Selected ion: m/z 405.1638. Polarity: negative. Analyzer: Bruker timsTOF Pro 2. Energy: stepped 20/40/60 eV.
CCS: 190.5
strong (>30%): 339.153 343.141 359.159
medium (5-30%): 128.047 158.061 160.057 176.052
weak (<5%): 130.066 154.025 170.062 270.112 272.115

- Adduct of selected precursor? [M+HCOO]-
- What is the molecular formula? C17H23F3N2O3
- Interpreted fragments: 359.159 C17H22F3N2O3-, 339.153 C17H21F2N2O3-, 176.052 C10H7FNO-, 158.061 C10H8NO-
- Which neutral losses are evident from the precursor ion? CH2O2 (formic acid from the adduct) to 359.159
- Which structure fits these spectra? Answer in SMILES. Cc1ccc(CNC(=O)C2(CN)CCOCC2)c(OCC(F)(F)F)c1
